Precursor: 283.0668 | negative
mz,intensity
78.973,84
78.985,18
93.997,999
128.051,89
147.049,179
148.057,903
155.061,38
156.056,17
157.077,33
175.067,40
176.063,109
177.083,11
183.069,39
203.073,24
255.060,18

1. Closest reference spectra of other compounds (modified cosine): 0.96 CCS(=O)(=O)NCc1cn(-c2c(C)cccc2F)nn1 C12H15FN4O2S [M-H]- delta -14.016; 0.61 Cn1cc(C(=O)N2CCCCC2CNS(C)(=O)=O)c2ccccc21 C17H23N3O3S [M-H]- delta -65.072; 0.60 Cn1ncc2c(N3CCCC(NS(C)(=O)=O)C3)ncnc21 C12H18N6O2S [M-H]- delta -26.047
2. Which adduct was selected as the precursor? [M-H]-
3. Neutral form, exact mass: 284.0743
4. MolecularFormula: C11H13FN4O2S
5. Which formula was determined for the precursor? C11H12FN4O2S-
6. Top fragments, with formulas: 176.063 C9H7FN3-; 157.077 C10H9N2-; 155.061 C10H7N2-; 93.997 CH4NO2S-; 78.973 HNO2S-
7. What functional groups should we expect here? sulfonamide; benzene ring; aryl fluoride
8. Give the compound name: N-{[1-(2-fluoro-6-methylphenyl)-1H-1,2,3-triazol-4-yl]methyl}methanesulfonamide
9. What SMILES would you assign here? Cc1cccc(F)c1-n1cc(CNS(C)(=O)=O)nn1
10. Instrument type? Bruker timsTOF Pro 2
11. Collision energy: 20 eV
